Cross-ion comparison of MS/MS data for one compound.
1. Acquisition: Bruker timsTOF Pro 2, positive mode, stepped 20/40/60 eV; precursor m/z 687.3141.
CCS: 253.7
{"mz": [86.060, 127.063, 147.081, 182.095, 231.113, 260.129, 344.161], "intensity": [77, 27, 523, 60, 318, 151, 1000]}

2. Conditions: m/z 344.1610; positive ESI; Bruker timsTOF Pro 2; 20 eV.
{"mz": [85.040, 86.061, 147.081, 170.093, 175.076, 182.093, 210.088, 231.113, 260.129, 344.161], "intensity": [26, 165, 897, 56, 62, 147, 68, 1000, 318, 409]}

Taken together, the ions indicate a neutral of 343.1534 from 687.3141 as [2M+H]+; 343.1537 from 344.1610 as [M+H]+.
1. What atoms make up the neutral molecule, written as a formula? C18H21N3O4
2. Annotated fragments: from the [2M+H]+ precursor, 344.161 C18H22N3O4+; 260.129 C15H18NO3+; 182.095 C13H12N+; 147.081 C10H11O+; 86.060 C4H8NO+
3. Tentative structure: Cc1nnc(C2COCCN2C(=O)COc2ccc3c(c2)CCC3)o1
